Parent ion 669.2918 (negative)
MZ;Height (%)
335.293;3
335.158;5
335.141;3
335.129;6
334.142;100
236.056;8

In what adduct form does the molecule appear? [2M-H]-
MONOISOTOPIC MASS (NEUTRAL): 335.1495
Formula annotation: C17H17N7O
Main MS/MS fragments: 334.142 C17H16N7O-
Which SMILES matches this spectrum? O=C(Nc1cncnc1N1CCCC1)c1ccc(-n2cnnc2)cc1
Name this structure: N-[4-(pyrrolidin-1-yl)pyrimidin-5-yl]-4-(4H-1,2,4-triazol-4-yl)benzamide
Instrument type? Bruker timsTOF Pro 2
Collision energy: 60 eV
Collision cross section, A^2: 255.4
